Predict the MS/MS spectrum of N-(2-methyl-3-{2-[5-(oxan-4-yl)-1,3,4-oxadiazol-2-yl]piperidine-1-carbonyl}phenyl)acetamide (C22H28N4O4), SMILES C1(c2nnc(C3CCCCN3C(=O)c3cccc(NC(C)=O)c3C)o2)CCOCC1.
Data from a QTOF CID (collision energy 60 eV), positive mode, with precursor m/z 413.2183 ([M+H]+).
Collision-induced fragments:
strong (>30%): 106.0656 134.0605 148.0761 176.0711
medium (5-30%): 77.0392 79.0550 107.0497
weak (<5%): 120.0814 158.0603
